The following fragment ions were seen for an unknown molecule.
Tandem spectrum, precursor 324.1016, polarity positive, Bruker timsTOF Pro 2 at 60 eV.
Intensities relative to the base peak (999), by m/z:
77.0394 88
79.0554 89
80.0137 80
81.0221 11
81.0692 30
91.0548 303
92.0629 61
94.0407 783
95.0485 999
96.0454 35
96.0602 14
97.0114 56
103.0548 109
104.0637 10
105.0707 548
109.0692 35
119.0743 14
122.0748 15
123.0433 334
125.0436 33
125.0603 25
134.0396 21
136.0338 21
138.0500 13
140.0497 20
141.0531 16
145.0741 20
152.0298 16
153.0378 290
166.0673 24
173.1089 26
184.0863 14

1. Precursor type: [M+H]+
2. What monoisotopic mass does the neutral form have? 323.0940
3. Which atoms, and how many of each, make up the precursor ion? C14H18N3O4S+
4. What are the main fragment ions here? 153.0378 C8H9OS+, 105.0707 C8H9+, 103.0548 C8H7+, 94.0407 C4H4N3+, 91.0548 C7H7+
5. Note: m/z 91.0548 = C7H7+
6. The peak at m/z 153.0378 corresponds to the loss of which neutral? C6H9N3O3
7. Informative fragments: 77.0394 = phenyl
8. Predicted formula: C14H17N3O4S
9. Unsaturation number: 8
10. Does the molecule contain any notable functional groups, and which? ester; methoxy; aniline nitrogen; sulfonamide; benzene ring; pyrazole
11. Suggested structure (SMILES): O=C(OC)c1cc(NS(=O)(=O)c2ccc(C)c(C)c2)n(C)n1
12. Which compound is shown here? methyl 5-(3,4-dimethylbenzenesulfonamido)-1-methyl-1H-pyrazole-3-carboxylate
